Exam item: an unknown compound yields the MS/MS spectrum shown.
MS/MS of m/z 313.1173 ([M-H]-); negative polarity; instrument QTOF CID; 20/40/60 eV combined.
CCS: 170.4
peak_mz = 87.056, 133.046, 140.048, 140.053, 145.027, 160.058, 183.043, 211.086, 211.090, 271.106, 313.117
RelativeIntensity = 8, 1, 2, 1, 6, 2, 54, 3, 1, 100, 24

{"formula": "C15H17F3N2O2", "smiles": "CC(=O)N(C)CC(=O)NC1CC1c1ccccc1C(F)(F)F", "name": "2-(N-methylacetamido)-N-{2-[2-(trifluoromethyl)phenyl]cyclopropyl}acetamide"}
